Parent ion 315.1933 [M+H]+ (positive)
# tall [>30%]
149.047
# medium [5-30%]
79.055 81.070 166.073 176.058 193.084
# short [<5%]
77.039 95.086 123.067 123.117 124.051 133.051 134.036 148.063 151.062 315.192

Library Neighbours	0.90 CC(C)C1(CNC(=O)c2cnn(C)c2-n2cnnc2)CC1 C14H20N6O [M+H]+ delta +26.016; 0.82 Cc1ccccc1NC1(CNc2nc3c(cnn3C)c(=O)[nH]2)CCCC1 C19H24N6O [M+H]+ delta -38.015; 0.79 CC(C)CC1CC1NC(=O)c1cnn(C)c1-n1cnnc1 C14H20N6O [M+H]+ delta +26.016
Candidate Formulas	C16H22N6O (+1.6 ppm), C15H27ClN4O (-4.2 ppm), C13H28F2N2O2S (+6.6 ppm), C12H28ClFN4O2 (-7.8 ppm), C9H27N6O4P (+9.2 ppm); 23 CHNOPSFCl formulas within 10 ppm
Formula	C16H22N6O
Groups	amide, pyrazole
Smiles	n1cn(-c2c(C(=O)NC3CCCC(C4CC4)C3)cnn2C)cn1
Name	rac-N-[(1R,3S)-3-cyclopropylcyclohexyl]-1-methyl-5-(4H-1,2,4-triazol-4-yl)-1H-pyrazole-4-carboxamide
Instrument	Bruker timsTOF Pro 2
Collision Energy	40 eV
Ccs	187.8
